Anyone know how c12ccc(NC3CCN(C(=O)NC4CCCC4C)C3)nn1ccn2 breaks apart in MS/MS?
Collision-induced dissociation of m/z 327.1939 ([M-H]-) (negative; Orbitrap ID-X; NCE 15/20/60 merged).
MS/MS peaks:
strong (>30%): 202.1100 [C10H12N5-]
medium (5-30%): 118.0410 [C6H4N3-] 133.0518 [C6H5N4-] 327.1928 [C17H23N6O-]
weak (<5%): 91.0299 [C5H3N2-] 159.0677 [C8H7N4-] 200.0941 [C10H10N5-]
